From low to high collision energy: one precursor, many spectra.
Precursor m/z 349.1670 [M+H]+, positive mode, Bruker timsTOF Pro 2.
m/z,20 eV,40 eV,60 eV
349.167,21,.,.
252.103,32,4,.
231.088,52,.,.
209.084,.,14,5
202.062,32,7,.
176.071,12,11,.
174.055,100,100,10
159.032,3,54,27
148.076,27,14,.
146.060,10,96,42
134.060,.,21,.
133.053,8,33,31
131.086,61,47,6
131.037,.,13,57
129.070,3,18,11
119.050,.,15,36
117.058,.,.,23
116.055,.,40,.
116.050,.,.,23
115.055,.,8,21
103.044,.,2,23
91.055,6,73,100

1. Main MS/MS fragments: 231.088 C11H11N4O2+, 209.084 C12H9N4+, 202.062 C10H8N3O2+, 148.076 C9H10NO+, 146.060 C9H8NO+, 133.053 C6H5N4+, 131.086 C10H11+, 131.037 C6H3N4+
2. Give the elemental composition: C20H20N4O2
3. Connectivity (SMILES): COc1cccc(-n2cc(C(=O)N3CCC3Cc3ccccc3)nn2)c1
4. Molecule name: 4-(2-benzylazetidine-1-carbonyl)-1-(3-methoxyphenyl)-1H-1,2,3-triazole
